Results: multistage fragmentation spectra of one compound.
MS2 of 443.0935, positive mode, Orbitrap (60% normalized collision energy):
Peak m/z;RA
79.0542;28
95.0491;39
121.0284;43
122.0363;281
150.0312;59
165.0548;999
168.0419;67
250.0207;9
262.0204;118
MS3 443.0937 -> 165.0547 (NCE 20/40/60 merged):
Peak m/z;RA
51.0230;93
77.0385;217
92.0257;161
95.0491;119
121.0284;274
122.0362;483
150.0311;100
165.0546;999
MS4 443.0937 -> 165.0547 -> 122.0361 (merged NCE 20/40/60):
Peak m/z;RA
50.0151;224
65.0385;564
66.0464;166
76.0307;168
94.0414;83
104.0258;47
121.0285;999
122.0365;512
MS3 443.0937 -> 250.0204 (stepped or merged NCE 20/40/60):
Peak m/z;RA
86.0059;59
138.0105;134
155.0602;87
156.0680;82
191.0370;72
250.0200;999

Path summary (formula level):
C21H20ClN4O3S+ -(C12H11ClN4S)-> C9H9O3+ -(C2H3O)-> C7H6O2+
C21H20ClN4O3S+ -(C10H11NO3)-> C11H9ClN3S+
Adduct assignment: [M+H]+. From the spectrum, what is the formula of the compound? C21H19ClN4O3S. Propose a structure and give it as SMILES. COc1cccc(C(=O)NCCc2csc3nc(-c4ccc(Cl)cc4)nn23)c1OC.
